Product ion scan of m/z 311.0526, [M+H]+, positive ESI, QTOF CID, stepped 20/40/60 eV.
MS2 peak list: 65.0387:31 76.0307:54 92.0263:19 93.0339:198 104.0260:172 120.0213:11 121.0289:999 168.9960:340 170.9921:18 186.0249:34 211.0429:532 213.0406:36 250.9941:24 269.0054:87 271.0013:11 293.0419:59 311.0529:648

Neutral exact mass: 310.0446. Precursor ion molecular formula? C13H15N2O3S2+. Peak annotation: 293.0419 C13H13N2O2S2+, 269.0054 C10H9N2O3S2+, 211.0429 C10H11O3S+, 168.9960 C7H5O3S+, 104.0260 C7H4O+. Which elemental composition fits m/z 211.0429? C10H11O3S+. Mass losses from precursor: H2O (water) to 293.0419, C3H6 (propene) to 269.0054. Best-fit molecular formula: C13H14N2O3S2. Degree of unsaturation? 8. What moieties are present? amide; benzene ring; thiazole. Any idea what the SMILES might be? CC(C)S(=O)(=O)c1ccc(C(=O)Nc2nccs2)cc1.
